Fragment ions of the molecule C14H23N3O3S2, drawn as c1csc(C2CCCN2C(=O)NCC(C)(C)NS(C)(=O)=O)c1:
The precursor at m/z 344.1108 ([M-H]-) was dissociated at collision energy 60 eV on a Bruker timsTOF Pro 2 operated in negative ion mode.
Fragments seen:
152.053 10 C8H10NS-
93.997 100 CH4NO2S-
82.996 9 C4H3S-
78.974 61 HNO2S-
63.962 5 O2S-
CCS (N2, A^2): 179.4
